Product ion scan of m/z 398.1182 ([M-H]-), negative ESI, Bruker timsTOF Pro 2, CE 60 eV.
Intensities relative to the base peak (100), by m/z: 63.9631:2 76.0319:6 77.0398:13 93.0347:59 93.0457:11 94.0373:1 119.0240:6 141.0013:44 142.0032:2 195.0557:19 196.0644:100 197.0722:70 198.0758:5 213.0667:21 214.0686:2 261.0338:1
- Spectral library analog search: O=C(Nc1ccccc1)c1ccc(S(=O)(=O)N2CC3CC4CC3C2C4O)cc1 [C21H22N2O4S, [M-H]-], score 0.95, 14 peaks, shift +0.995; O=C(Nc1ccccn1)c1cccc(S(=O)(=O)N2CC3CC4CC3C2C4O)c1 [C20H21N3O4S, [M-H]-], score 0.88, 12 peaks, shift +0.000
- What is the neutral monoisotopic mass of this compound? 399.1253
- Which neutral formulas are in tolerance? C20H21N3O4S (+0.5 ppm), C16H25F3NO3PS (+2.5 ppm), C16H17N9O2S (+7.2 ppm); 147 CHNOPSFCl formulas within 10 ppm
- So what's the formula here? C20H21N3O4S
- Identify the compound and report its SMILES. O=C(Nc1ccccn1)c1ccc(S(=O)(=O)N2CC3CC4CC3C2C4O)cc1
